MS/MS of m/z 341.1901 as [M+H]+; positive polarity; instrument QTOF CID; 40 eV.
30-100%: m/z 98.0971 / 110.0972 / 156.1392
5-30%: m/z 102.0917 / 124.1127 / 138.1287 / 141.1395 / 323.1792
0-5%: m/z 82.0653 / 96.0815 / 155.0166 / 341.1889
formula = C17H28N2O3S
smiles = Cc1cccc(S(=O)(=O)N(C)CC2CCN(CC(C)O)CC2)c1
